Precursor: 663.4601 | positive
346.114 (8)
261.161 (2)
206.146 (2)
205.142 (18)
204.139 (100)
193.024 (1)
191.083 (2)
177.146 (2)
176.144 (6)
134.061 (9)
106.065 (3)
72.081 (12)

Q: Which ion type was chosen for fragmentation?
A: [2M+H]+
Q: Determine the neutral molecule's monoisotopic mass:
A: 331.2260
Q: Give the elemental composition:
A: C19H29N3O2
Q: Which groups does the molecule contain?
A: amide; aniline nitrogen; benzene ring; pyrrolidine
Q: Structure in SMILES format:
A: Cc1c(NC(C)C(C)C)cccc1C(=O)NCC(=O)N1CCCC1
Q: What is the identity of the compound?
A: 2-methyl-3-[(3-methylbutan-2-yl)amino]-N-[2-oxo-2-(pyrrolidin-1-yl)ethyl]benzamide
Q: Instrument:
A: Bruker timsTOF Pro 2
Q: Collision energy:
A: 60 eV
Q: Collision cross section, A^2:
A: 267.9
